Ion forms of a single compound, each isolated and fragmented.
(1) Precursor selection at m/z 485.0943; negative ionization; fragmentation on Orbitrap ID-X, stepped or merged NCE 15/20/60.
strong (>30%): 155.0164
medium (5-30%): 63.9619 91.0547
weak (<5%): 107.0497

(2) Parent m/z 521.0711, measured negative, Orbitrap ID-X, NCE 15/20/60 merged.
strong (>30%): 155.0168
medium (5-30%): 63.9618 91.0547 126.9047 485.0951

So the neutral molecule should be 486.1016 from 485.0943 as [M-H]-, 486.1017 from 521.0711 as [M+Cl]-.
{"formula": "C24H23ClN2O5S", "fragments": "from the [M-H]- precursor, 91.0547 C7H7-; 63.9619 O2S-", "smiles": "Cc1ccc(S(=O)(=O)N(CC(=O)Nc2ccc3c(c2)OCCO3)Cc2ccc(Cl)cc2)cc1"}
